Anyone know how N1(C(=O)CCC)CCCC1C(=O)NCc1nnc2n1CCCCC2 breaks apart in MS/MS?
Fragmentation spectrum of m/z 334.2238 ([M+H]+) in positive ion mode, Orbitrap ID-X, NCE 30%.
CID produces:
	m=70.0648 i=75.2 "C4H8N+"
	m=140.1069 i=52.5 "C8H14NO+"
	m=150.1026 i=6.3 "C8H12N3+"
	m=167.1292 i=100.0 "C8H15N4+"
	m=168.1021 i=18.2 "C9H14NO2+"
	m=247.1560 i=10.3 "C13H19N4O+"
	m=264.1827 i=24.0 "C13H22N5O+"
	m=316.2147 i=18.8 "C17H26N5O+"
	m=334.2250 i=31.6 "C17H28N5O2+"
